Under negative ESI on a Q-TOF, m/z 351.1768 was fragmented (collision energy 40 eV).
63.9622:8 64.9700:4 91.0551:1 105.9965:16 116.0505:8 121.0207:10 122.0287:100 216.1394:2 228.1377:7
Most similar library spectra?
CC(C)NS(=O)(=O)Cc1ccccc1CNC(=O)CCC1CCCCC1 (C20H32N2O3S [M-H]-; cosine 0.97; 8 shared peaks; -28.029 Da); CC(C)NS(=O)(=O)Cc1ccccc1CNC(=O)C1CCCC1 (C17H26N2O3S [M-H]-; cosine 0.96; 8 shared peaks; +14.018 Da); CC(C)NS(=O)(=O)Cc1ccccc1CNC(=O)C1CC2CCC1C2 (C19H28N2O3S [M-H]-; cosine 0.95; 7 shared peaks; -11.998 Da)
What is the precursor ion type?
[M-H]-
Candidate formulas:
C16H33O4PS (+1.0 ppm), C18H28N2O3S (+5.7 ppm), C11H22F6N6 (+8.7 ppm), C15H26F2N2O5 (+8.8 ppm); 44 CHNOPSFCl formulas within 10 ppm
Elemental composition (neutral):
C18H28N2O3S
PRECURSOR_FORMULA:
C18H27N2O3S-
Which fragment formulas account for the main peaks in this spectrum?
122.0287 C3H8NO2S-, 121.0207 C3H7NO2S-, 116.0505 C8H6N-, 105.9965 C2H4NO2S-, 64.9700 HO2S-, 63.9622 O2S-
Which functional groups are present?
amide; sulfonamide; benzene ring
Write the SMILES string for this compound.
c1cccc(CS(=O)(=O)NC(C)C)c1CNC(=O)C1CCCCC1
Name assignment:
N-[(2-{[(propan-2-yl)sulfamoyl]methyl}phenyl)methyl]cyclohexanecarboxamide
